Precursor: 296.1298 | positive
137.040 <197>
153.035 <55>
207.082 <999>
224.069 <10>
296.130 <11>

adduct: [M+H]+
formula: C15H18FNO4
fragments: 207.082 C12H12FO2+, 153.035 C8H6FO2+, 137.040 C8H6FO+
smiles: CN(CC(=O)O)C(=O)c1ccc(F)c(COCC2CC2)c1
instrument: Bruker timsTOF Pro 2
collision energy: 20 eV
ccs: 171.5
